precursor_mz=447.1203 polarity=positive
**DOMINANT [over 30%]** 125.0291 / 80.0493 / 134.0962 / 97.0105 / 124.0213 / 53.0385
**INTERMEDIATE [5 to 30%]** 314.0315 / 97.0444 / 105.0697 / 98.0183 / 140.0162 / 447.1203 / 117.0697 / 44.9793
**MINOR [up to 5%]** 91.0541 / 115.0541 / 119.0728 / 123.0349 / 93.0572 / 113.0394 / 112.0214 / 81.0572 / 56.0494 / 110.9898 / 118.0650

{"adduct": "[M+H]+", "candidate_formulas": "C18H19F4N4O3P (-0.1 ppm), C22H23FN2O3S2 (-0.9 ppm), C15H25F6O4PS (+3.3 ppm), C20H14F4N6O2 (+3.6 ppm); 159 CHNOPSFCl formulas within 5 ppm", "formula": "C22H23FN2O3S2", "fragments": "314.0315 C13H13FNO3S2+; 134.0962 C9H12N+; 125.0291 C6H7NS+; 124.0213 C6H6NS+; 105.0697 C8H9+; 98.0183 C5H6S+; 97.0444 C6H6F+; 97.0105 C5H5S+", "groups": "methoxy, tertiary amine, sulfonamide, benzene ring, thiophene, aryl fluoride", "smiles": "c1ccc(C(CNS(=O)(=O)c2cc(F)ccc2OC)N2CCc3ccccc3C2)s1", "instrument": "Orbitrap ID-X, MSn scans merged into one pseudo-MS2", "collision_energy": "stepped or merged NCE 20/30/40/60"}
